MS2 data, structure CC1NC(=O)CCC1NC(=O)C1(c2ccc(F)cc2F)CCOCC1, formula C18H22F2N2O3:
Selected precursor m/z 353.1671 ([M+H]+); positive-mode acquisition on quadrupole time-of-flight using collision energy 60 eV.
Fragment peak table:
- 127.0359   100
- 139.0357   20
- 167.0670   18
- 141.0520   12
- 164.0434   8
- 153.0526   8
- 133.0458   6
- 121.0452   6
- 147.0604   6
- 101.0391   5
- 152.0440   4
- 119.0298   4
Ion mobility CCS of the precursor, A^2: 176.5
